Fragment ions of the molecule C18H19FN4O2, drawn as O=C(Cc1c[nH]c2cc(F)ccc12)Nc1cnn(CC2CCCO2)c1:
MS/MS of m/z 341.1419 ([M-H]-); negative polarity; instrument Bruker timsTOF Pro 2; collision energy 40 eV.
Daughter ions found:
+++ (> 30 %) | 146.041 [C9H5FN-],148.057 [C9H7FN-]
++ (5–30 %) | 341.143 [C18H18FN4O2-]
+ (≤ 5 %) | 126.034 [C9H4N-],175.044
